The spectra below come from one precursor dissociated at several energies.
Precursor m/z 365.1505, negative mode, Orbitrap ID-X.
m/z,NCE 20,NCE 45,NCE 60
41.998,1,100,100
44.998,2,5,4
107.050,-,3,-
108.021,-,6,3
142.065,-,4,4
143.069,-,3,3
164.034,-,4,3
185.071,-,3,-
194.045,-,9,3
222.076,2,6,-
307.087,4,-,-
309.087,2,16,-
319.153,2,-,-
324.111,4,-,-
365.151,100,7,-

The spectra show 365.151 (C21H21N2O4-) as the strongest signal at low energy, with 41.998 (CNO-) taking its place at high energy.
adduct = [M-H]-
fragments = 309.087 C17H13N2O4-; 41.998 CNO-
formula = C21H22N2O4
class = Indoles and derivatives
smiles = COc1cc2c(cc1C(=O)NCCc1c[nH]c3ccccc13)OCCCO2
name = N-[2-(1H-indol-3-yl)ethyl]-8-methoxy-3,4-dihydro-2H-1,5-benzodioxepine-7-carboxamide
